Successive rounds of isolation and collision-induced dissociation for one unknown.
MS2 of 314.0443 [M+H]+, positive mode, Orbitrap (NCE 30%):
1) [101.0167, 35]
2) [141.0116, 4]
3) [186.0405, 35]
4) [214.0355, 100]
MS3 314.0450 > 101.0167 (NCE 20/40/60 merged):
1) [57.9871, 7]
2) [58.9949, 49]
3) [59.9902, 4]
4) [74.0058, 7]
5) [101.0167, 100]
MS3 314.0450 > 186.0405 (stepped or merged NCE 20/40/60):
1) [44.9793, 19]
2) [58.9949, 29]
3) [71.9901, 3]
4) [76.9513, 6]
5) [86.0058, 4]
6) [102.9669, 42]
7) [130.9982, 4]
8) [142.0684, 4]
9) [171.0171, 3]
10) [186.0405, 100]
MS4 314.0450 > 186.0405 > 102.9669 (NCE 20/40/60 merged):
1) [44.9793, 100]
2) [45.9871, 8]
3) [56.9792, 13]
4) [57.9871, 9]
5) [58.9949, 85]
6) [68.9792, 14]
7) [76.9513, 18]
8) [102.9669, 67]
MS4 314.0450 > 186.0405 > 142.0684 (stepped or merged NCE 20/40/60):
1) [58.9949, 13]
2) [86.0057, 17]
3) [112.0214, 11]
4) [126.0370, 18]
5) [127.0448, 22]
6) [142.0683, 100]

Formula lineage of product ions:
C12H16N3OS3+ -(C9H11NOS2)-> C3H5N2S+
C12H16N3OS3+ -(C4H4N2OS)-> C8H12NS2+ -(CS)-> C7H12NS+
1. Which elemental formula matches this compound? C12H15N3OS3
2. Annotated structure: CC(C)(C)c1csc(SCC(=O)Nc2nccs2)n1
